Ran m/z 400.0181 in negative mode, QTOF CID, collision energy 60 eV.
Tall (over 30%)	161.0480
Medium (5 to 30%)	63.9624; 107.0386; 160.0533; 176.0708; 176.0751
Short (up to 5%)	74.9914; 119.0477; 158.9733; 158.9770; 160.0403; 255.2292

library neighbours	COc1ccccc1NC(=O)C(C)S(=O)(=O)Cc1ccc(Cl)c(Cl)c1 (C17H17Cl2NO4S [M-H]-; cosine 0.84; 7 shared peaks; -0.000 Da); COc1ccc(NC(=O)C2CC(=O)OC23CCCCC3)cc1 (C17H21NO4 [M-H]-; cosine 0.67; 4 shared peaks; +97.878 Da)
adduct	[M-H]-
candidate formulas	C17H17Cl2NO4S (-0.4 ppm), C19H8ClN7S (+0.8 ppm), C13H21ClNO5PS2 (-8.4 ppm), C18H15Cl2F2NOS (+8.6 ppm); 221 CHNOPSFCl formulas within 10 ppm
formula	C17H17Cl2NO4S
fragments	161.0480 C9H7NO2-; 107.0386 C6H5NO-; 63.9624 O2S-
smiles	COc1ccccc1NC(=O)C(C)S(=O)(=O)Cc1ccc(Cl)cc1Cl
